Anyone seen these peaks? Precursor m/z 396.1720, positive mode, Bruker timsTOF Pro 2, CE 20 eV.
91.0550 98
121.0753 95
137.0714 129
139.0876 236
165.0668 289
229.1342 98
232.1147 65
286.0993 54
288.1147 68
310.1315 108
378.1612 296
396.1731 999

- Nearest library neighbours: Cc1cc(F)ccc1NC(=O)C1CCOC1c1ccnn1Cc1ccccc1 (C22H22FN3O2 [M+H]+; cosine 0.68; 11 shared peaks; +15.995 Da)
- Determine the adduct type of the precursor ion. [M+H]+
- Write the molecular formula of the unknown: C22H22FN3O3
- Key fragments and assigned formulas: 378.1612 C22H21FN3O2+, 137.0714 C7H9N2O+, 121.0753 C7H9N2+
- Identify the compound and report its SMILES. COc1ccc(NC(=O)C2CCOC2c2ccnn2Cc2ccccc2)cc1F
- What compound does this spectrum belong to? (2S,3S)-2-(1-benzyl-1H-pyrazol-5-yl)-N-(3-fluoro-4-methoxyphenyl)oxolane-3-carboxamide
